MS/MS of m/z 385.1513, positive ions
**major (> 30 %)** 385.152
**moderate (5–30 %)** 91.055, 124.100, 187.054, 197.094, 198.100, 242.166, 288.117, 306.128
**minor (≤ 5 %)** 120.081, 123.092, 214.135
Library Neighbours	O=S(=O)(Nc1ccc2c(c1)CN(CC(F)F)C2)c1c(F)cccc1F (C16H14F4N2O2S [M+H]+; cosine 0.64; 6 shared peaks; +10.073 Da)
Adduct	[M+H]+
Candidate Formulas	C17H22F2N4O2S (+2.3 ppm), C15H28O9S (-3.6 ppm), C12H17FN10O4 (+5.7 ppm), C16H24N4O5S (-7.1 ppm); 118 CHNOPSFCl formulas within 10 ppm
Formula	C17H22F2N4O2S
Fragments	306.128 C15H20N3O2S+; 124.100 C7H12N2+; 91.055 C7H7+
Rdbe	8
Name	N-[2-(2,2-difluoroethyl)-2,3-dihydro-1H-isoindol-5-yl]-1-ethyl-3,5-dimethyl-1H-pyrazole-4-sulfonamide
Smiles	CCn1nc(C)c(S(=O)(=O)Nc2ccc3c(c2)CN(CC(F)F)C3)c1C
Instrument	Bruker timsTOF Pro 2
Collision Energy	20/40/60 eV combined
Ccs	197.0
